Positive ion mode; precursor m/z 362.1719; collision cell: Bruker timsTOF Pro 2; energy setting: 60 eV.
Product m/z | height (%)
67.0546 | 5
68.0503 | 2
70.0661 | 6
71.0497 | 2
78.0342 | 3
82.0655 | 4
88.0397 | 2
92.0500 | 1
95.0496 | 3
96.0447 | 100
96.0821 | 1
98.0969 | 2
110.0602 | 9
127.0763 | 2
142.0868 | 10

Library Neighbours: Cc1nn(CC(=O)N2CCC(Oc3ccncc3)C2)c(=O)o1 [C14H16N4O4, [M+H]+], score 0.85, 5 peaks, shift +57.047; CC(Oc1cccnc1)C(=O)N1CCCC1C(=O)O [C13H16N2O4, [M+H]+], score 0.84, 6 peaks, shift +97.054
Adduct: [M+H]+
Candidate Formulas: C17H29FNO2PS (+1.5 ppm), C18H23N3O5 (+2.4 ppm), C16H22F3N3O3 (+9.1 ppm), C13H27Cl2F2N5 (+9.6 ppm); 63 CHNOPSFCl formulas within 10 ppm
Formula: C18H23N3O5
Diagnostic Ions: 70.0661 = pyrrolinium (proline/pyrrolidine immonium)
Rdbe: 9
Groups: ester, amide, methoxy, pyridine, piperidine, pyrrolidine
Smiles: COC(=O)C1CCN(C(=O)C(=O)N2CCC(Oc3ccncc3)C2)CC1
